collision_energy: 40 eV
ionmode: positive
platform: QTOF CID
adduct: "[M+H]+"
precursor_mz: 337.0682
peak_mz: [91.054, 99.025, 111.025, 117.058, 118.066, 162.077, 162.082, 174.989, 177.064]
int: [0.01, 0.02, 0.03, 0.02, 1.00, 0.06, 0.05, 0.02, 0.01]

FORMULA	C15H16N2O3S2
SMILES	N1(S(=O)(=O)c2ccc(CC)s2)CC(C(N)=O)c2ccccc21
